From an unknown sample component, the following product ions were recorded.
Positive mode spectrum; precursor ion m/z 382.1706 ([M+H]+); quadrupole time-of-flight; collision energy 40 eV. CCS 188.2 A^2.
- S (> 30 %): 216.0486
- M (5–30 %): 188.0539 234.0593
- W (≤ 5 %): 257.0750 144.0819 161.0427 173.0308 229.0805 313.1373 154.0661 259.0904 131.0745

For [M+H]+ the neutral molecule weighs 382.1706 - 1.0073 = 381.1633.
My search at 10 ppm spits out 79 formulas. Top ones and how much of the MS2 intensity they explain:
C15H18F3N9 -1.1 ppm, 100%
C20H23N5OS +2.6 ppm, 100%
C16H23N5O6 -4.0 ppm, 100%
Although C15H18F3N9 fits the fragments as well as C20H23N5OS does, the formula is C20H23N5OS (+2.6 ppm, RDBE 12).
Main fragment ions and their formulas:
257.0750 C14H13N2OS+, loss of C6H11N3
216.0486 C12H10NOS+, loss of C8H14N4
188.0539 C11H10NS+, loss of C9H14N4O
With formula C20H23N5OS, the structure that explains the spectrum is Cc1ccc(-c2nc(C(=O)N3CCCC(Cn4ccnn4)C3)cs2)c(C)c1.
